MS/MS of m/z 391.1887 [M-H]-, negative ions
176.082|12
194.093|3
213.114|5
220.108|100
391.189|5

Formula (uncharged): C21H24N6O2
Note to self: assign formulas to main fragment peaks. 220.108 C11H14N3O2-, 213.114 C12H13N4-, 176.082 C9H10N3O-
If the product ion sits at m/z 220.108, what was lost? C10H9N3
Which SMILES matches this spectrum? CC1Cc2c(C(=O)N3CCn4c(Cc5ccccc5)nnc4C3)n[nH]c2C(C)O1
MS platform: Orbitrap ID-X
Collision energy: NCE 30
